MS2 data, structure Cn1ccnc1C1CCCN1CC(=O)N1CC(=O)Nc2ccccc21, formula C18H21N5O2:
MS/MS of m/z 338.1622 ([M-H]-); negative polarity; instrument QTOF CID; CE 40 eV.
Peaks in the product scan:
117.0450:52[C7H5N2-] 119.0624:4[C7H7N2-] 129.0450:13[C8H5N2-] 131.0620:3[C8H7N2-] 132.0322:7 133.0392:28[C7H5N2O-] 145.0403:49[C8H5N2O-] 146.0478:22 147.0556:100[C8H7N2O-] 159.0557:2[C9H7N2O-] 208.1089:3 256.1093:8[C14H14N3O2-] 310.1671:10[C17H20N5O-] 338.1638:28[C18H20N5O2-]
